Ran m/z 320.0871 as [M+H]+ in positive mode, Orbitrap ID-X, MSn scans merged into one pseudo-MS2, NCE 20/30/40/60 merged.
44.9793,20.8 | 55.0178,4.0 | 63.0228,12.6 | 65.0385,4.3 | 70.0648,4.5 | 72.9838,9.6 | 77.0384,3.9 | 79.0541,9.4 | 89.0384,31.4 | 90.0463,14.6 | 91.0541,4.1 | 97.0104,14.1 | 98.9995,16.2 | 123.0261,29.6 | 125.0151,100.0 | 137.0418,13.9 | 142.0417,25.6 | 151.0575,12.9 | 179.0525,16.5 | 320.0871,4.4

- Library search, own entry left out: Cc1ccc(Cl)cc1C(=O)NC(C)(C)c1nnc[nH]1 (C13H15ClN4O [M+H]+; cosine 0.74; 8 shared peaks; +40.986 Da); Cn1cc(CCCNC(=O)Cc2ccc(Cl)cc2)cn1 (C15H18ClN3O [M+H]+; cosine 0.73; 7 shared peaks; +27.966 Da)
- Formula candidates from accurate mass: C17H18ClNOS (+0.2 ppm), C8H22N3O4PS2 (+2.8 ppm), C9H16F3N3O4S (-4.8 ppm); 30 CHNOPSFCl formulas within 5 ppm
- Provide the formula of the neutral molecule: C17H18ClNOS
- Peak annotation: 125.0151 C7H6Cl+, 123.0261 C7H7S+, 89.0384 C7H5+
- SMILES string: Cc1ccc(SCCC(=O)NCc2ccccc2Cl)cc1
